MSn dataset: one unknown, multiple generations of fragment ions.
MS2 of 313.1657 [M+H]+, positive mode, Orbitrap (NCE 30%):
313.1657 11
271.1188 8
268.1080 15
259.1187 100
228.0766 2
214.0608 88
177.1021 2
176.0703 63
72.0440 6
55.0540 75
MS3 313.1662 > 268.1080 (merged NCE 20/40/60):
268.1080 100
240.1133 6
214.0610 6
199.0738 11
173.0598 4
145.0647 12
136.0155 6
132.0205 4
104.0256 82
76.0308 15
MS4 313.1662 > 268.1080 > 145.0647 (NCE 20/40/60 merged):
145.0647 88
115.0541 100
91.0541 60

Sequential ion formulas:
C17H21N4O2+ -(C2H7N)-> C15H14N3O2+
formula: C17H20N4O2
name: N4-[1-(cyclopropylmethyl)-1H-pyrazol-4-yl]-N1,N1-dimethylbenzene-1,4-dicarboxamide
smiles: CN(C)C(=O)c1ccc(C(=O)Nc2cnn(CC3CC3)c2)cc1
